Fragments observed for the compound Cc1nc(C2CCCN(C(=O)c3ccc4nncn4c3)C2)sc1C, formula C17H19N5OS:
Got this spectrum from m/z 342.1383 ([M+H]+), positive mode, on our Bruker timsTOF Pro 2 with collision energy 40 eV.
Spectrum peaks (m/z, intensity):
Mz <- c(96.0562, 119.0245, 120.0560, 140.0537, 146.0355, 148.0509, 163.0622, 165.0610, 167.0732, 168.0843, 175.0623, 180.0848, 182.0807, 195.0954, 197.1121, 342.1388)
ab <- c(71, 121, 115, 156, 999, 350, 94, 160, 73, 81, 71, 718, 56, 99, 66, 228)
assignment <- c(NA, NA, "C6H6N3+", "C7H10NS+", "C7H4N3O+", "C7H6N3O+", "C7H7N4O+", "C9H11NS+", NA, "C9H14NS+", "C8H7N4O+", "C10H14NS+", NA, "C10H15N2S+", "C10H17N2S+", "C17H20N5OS+")
CCS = 182.8
